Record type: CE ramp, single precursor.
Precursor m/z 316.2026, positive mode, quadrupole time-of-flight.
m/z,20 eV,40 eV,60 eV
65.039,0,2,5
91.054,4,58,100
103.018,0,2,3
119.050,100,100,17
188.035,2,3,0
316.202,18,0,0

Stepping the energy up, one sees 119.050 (C8H7O+) lose its lead to 91.054 (C7H7+).
adduct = [M+H]+
fragments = 119.050 C8H7O+, 91.054 C7H7+
formula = C18H25N3O2
smiles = c1ccc(C)c(C(=O)N2CCN3C(=O)N(CC(C)C)CC3C2)c1
